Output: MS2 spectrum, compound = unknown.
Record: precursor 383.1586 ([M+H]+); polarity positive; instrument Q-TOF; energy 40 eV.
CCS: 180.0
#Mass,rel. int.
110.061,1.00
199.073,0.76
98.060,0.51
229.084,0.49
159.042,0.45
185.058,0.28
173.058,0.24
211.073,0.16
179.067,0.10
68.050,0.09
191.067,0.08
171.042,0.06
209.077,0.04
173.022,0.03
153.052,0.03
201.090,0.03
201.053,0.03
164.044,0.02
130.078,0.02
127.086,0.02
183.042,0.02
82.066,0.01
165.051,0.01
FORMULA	C19H21F3N2O3
NAME	N-[(3,5-dimethyl-1,2-oxazol-4-yl)methyl]-4-[3-(trifluoromethyl)phenyl]oxane-4-carboxamide
SMILES	c1ccc(C(F)(F)F)cc1C1(C(=O)NCc2c(C)noc2C)CCOCC1
